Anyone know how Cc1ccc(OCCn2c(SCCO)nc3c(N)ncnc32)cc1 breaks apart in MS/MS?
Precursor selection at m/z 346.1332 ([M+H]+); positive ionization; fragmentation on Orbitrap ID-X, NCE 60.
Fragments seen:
BIG PEAKS at m/z 194.0498 [C7H8N5S+].
MID-SIZE PEAKS at m/z 167.0263	168.0341 [C5H6N5S+]	180.0342 [C6H6N5S+].
SMALL PEAKS at m/z 91.0542 [C7H7+]	107.0855 [C8H11+]	166.0185 [C5H4N5S+]	178.0727 [C7H8N5O+].
